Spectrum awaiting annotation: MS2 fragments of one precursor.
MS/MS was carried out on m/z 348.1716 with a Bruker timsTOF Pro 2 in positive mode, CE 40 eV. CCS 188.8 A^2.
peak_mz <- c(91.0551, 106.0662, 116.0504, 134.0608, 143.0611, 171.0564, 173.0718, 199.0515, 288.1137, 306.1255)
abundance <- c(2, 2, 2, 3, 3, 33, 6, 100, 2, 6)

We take [M+H]+, so the intact neutral weighs 348.1716 - 1.0073 = 347.1643 Da.
Formula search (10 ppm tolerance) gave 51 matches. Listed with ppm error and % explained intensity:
C18H22FN3O3 -0.6 ppm, 95%
C21H21N3O2 +2.7 ppm, 98%
C18H25N3O2S -7.0 ppm, 95%
Selected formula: C21H21N3O2 (error +2.7 ppm, RDBE 13).
Top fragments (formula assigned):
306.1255 C18H16N3O2+, loss of propene (C3H6)
199.0515 C11H7N2O2+, loss of C10H15N
173.0718 C10H9N2O+, loss of C11H13NO
171.0564 C10H7N2O+, loss of C11H15NO
143.0611 C9H7N2+, loss of C12H15NO2
134.0608 C8H8NO+, loss of C13H14N2O
Substructure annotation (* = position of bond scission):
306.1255 *c1cccc(C)c1NC(=O)c1cccc(Oc2cnccn2)c1
199.0515 *C(=O)c1cccc(Oc2cnccn2)c1
173.0718 *c1cccc(Oc2cnccn2)c1
171.0564 *c1cccc(Oc2cnccn2)c1
Verdict: Cc1cccc(C(C)C)c1NC(=O)c1cccc(Oc2cnccn2)c1 (formula C21H21N3O2).
